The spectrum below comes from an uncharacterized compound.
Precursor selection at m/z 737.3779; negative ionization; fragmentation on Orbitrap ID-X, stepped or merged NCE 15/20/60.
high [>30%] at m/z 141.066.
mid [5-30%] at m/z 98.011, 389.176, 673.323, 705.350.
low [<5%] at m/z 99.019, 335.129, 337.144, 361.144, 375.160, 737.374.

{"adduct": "[M-H]-", "neutral_mass": "738.3853", "precursor_ion": "C40H49N8O6-", "fragments": "705.350 C39H45N8O5-, 673.323 C38H41N8O4-", "neutral_losses": "CH4O (methanol) to 705.350", "formula": "C40H50N8O6", "rdbe": "20", "class": "Carboxylic acids and derivatives / Amino acids, peptides, and analogues", "groups": "amide; methoxy; carbamate; benzene ring; pyrrolidine; imidazole", "smiles": "COC(=O)NC(C(=O)N1CCCC1c1ncc(-c2ccc(-c3ccc(-c4cnc(C5CCCN5C(=O)C(NC(=O)OC)C(C)C)[nH]4)cc3)cc2)[nH]1)C(C)C", "name": "Daclatasvir"}
